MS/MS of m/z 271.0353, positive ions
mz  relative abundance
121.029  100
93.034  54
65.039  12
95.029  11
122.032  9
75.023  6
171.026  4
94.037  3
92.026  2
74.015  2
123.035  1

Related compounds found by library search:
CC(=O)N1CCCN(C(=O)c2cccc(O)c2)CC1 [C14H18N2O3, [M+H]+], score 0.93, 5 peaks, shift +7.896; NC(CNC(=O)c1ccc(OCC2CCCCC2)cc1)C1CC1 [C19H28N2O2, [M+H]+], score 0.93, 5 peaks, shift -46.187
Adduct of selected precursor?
[M+H]+
Elemental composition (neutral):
C11H8F2N2O2S
Calculated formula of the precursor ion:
C11H9F2N2O2S+
What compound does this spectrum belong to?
4-(difluoromethoxy)-N-(1,3-thiazol-2-yl)benzamide
Tentative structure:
c1cc(OC(F)F)ccc1C(=O)Nc1nccs1
Instrument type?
Bruker timsTOF Pro 2
Collision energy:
60 eV
CCS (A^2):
155.6
